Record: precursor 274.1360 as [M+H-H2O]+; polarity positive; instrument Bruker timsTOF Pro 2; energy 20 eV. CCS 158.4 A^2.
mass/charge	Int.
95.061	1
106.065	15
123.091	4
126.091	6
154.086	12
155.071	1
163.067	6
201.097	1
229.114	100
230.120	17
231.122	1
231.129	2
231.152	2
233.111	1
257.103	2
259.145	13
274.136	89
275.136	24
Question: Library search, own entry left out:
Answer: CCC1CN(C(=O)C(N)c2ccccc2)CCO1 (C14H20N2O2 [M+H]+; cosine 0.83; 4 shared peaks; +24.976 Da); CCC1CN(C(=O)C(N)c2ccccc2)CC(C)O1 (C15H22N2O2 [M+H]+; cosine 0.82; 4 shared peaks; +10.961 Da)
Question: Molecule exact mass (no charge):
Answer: 291.1383
Question: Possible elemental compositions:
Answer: C14H23ClFNO2 (-2.9 ppm), C15H18FN3O2 (+3.4 ppm), C15H21N3OS (-4.3 ppm), C18H17N3O (+7.3 ppm), C10H18F5N3O (+7.8 ppm); 21 CHNOPSFCl formulas within 10 ppm
Question: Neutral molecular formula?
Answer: C15H18FN3O2
Question: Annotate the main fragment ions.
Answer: 229.114 C14H14FN2+, 163.067 C9H8FN2+, 126.091 C7H12NO+, 123.091 C7H11N2+, 106.065 C7H8N+
Question: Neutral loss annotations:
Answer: CH3NO (formamide (or NH3 + CO)) to 229.114
Question: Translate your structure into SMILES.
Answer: N#Cc1ccc(F)cc1CN1CCCC(O)(CC(N)=O)C1
Question: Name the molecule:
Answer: 2-{1-[(2-cyano-5-fluorophenyl)methyl]-3-hydroxypiperidin-3-yl}acetamide
